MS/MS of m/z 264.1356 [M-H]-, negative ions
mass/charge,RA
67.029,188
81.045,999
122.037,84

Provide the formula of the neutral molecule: C13H19N3O3
Fragmentation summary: 122.037 C5H4N3O-; 81.045 C4H5N2-; 67.029 C3H3N2-
SMILES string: Cn1cncc1C(=O)N(CC(=O)O)C1CCCCC1
Instrument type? Bruker timsTOF Pro 2
Collision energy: 60 eV
CCS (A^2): 176.4
